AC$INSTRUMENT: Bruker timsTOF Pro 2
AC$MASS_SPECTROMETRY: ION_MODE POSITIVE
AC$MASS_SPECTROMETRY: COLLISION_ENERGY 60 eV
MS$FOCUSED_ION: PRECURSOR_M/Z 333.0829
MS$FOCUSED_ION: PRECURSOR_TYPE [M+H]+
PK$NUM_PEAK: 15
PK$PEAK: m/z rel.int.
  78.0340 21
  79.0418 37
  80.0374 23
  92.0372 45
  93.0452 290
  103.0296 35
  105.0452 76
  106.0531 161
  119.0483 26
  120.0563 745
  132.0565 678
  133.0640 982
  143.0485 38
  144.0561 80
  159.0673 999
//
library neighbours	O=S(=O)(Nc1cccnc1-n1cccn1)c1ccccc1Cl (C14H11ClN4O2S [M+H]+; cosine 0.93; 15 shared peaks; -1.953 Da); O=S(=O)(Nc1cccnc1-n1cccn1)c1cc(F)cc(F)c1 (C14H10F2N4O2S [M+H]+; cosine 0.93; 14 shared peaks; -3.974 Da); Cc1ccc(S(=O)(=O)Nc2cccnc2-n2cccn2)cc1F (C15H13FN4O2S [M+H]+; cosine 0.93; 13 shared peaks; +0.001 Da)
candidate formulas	C15H13FN4O2S (+3.9 ppm), C12H17N2O7P (-5.2 ppm), C13H21N2O2PS2 (-7.8 ppm), C11H22Cl2N2O3S (+8.4 ppm), C7H12ClF3N8O2 (+9.8 ppm); 90 CHNOPSFCl formulas within 10 ppm
formula	C15H13FN4O2S
groups	sulfonamide, benzene ring, pyridine, pyrazole, aryl fluoride
smiles	Cc1ccc(F)c(S(=O)(=O)Nc2cccnc2-n2cccn2)c1
